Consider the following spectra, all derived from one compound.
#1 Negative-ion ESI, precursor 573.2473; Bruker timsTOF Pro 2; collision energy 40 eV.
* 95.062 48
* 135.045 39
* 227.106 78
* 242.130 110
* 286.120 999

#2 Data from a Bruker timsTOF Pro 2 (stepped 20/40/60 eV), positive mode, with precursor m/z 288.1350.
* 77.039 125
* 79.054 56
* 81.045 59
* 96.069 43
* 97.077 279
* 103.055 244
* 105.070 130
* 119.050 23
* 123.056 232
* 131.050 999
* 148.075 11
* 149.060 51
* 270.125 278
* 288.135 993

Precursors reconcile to 287.1273 from 573.2473 as [2M-H]-, 287.1277 from 288.1350 as [M+H]+.
- Molecular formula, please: C15H17N3O3
- What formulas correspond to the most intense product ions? from the [M+H]+ precursor, 270.125 C15H16N3O2+, 131.050 C9H7O+, 123.056 C6H7N2O+, 103.055 C8H7+, 97.077 C5H9N2+
- Suggested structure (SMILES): c1(CCNC(=O)c2cc(C)nn2C)ccc(C(=O)O)cc1
